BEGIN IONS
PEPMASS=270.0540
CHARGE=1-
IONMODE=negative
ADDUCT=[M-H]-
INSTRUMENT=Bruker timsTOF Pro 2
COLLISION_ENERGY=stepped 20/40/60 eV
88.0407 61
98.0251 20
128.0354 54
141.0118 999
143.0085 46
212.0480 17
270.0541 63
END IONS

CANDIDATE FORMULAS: C12H14ClNO4 (+0.5 ppm), C8H12F3N3O2S (+3.9 ppm), C13H10ClN5 (-4.4 ppm), C11H11F2N3OS (+8.1 ppm), C10H13ClF3NO2 (+9.5 ppm); 30 CHNOPSFCl formulas within 10 ppm
FORMULA: C12H14ClNO4
SMILES: Cc1c(Cl)cccc1OCC(=O)NC(C)C(=O)O
NAME: (2R)-2-[2-(3-chloro-2-methylphenoxy)acetamido]propanoic acid
